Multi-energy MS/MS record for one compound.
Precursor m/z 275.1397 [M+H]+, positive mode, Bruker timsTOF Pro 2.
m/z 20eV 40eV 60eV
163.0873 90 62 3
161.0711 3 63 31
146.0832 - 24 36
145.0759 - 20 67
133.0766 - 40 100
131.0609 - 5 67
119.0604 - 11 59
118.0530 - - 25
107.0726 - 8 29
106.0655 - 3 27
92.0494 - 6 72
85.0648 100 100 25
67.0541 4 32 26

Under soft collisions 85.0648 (C5H9O+) leads; under hard collisions 133.0766 (C8H9N2+) leads.
Note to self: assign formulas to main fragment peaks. 163.0873 C9H11N2O+; 161.0711 C9H9N2O+; 145.0759 C9H9N2+; 133.0766 C8H9N2+; 131.0609 C8H7N2+; 119.0604 C7H7N2+; 118.0530 C7H6N2+; 107.0726 C7H9N+
Which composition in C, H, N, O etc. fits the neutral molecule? C15H18N2O3
Any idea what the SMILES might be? CC1CCC(C(=O)N2CC(=O)N(C)c3ccccc32)O1
